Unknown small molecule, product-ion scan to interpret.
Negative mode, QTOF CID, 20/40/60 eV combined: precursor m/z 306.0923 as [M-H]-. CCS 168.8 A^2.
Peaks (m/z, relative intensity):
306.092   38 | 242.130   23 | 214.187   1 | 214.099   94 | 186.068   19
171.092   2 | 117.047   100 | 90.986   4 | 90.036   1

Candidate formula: C14H17N3O3S. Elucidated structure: CC1(C)CN(C(=O)c2n[nH]c3ccccc23)CCS1(=O)=O.
